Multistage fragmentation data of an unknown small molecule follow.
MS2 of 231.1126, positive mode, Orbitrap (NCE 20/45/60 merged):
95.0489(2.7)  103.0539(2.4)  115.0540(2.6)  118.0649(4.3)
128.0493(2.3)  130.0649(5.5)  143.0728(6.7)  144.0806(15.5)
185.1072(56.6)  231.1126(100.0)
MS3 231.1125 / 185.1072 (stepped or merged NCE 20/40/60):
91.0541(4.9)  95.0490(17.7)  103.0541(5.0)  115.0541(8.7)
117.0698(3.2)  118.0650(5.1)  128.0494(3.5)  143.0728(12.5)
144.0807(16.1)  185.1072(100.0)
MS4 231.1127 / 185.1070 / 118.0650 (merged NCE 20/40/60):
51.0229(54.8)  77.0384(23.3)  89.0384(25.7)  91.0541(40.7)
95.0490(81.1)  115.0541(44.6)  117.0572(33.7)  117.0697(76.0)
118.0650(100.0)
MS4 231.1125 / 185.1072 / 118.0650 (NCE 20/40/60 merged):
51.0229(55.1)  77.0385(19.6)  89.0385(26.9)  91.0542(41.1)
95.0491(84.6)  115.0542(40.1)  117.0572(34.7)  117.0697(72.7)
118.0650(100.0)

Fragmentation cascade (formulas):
C13H15N2O2+, minus CH2O2 gives C12H13N2+
1. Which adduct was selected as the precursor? [M+H]+
2. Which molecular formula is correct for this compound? C13H14N2O2
3. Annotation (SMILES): c1(-n2nc(C)c(CC(=O)O)c2C)ccccc1
